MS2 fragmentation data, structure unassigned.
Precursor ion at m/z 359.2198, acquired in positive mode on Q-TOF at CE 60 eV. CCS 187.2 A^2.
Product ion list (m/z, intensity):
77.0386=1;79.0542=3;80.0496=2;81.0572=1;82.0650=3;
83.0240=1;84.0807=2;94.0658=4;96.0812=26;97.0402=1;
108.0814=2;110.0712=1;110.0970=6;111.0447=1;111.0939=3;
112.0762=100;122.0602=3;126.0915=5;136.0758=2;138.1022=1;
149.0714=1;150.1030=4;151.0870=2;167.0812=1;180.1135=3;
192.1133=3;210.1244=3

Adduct [M+H]+ -> M = 359.2198 - 1.0073 = 358.2125 Da
formula_candidates=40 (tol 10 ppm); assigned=C18H26N6O2; error=+2.2 ppm; rdbe=9
Sub-formulas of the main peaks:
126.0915 C7H12NO+, loss of C11H15N5O
112.0762 C6H10NO+, loss of C12H17N5O
110.0970 C7H12N+, loss of C11H15N5O2
96.0812 C6H10N+, loss of C12H17N5O2
94.0658 C6H8N+, loss of C12H19N5O2
Explained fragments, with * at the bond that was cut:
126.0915 *CN1CCCC(O)(C*)C1
Hence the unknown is Cc1noc(CC2(O)CCCN(Cc3nnc(C4CC4)n3C3CC3)C2)n1, corresponding to C18H26N6O2.
